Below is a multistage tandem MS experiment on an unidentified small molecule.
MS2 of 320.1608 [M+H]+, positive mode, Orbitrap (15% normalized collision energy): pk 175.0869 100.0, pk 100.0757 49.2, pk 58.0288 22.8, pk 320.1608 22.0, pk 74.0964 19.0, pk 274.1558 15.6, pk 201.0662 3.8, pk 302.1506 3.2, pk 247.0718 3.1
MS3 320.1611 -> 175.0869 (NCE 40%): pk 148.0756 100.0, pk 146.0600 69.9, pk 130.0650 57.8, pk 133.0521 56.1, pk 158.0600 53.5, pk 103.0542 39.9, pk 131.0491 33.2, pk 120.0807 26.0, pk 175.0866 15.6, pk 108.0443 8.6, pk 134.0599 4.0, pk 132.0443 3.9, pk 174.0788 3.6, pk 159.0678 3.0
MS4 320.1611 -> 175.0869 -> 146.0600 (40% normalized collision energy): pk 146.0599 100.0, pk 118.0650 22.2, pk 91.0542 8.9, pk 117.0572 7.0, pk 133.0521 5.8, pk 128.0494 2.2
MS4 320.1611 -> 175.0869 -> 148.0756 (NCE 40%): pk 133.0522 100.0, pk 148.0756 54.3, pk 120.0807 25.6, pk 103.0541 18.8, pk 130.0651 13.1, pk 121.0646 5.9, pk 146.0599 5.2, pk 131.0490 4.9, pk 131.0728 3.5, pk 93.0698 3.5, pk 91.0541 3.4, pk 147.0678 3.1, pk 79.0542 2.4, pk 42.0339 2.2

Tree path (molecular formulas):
C16H22N3O4+ -(C6H11NO3)-> C10H11N2O+ -(CH3N)-> C9H8NO+
C16H22N3O4+ -(C6H11NO3)-> C10H11N2O+ -(CHN)-> C9H10NO+
{"formula": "C16H21N3O4", "smiles": "CC(C)N(C)C(=O)NC(Cc1c[nH]c2ccc(O)cc12)C(=O)O"}
